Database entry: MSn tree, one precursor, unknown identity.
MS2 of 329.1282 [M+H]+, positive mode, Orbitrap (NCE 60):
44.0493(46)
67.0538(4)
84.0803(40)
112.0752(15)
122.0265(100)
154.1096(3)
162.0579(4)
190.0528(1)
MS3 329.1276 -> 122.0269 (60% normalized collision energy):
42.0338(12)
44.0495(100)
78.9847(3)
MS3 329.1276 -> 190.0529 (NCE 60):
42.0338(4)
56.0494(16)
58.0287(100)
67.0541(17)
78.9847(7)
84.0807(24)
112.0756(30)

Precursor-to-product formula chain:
C13H21N4O4S+ -(C10H13N3O2)-> C3H8NO2S+
C13H21N4O4S+ -(C6H9N3O)-> C7H12NO3S+
Question: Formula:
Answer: C13H20N4O4S
Question: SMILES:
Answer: CN(CC(=O)N1CCCC(Oc2cccnn2)C1)S(C)(=O)=O
